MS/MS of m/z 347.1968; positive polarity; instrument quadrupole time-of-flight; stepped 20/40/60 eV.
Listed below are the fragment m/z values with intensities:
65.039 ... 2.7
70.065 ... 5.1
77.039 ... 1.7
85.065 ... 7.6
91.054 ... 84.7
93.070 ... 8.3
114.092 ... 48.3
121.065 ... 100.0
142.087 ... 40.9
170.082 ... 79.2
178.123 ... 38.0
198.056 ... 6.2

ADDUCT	[M+H]+
NEUTRAL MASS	346.1893
PRECURSOR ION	C19H27N2O4+
DIAGNOSTIC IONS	91.054 = benzyl/tropylium
FORMULA	C19H26N2O4
SMILES	COc1ccccc1CN(C(=O)CN1CCCCC(O)C1=O)C1CC1
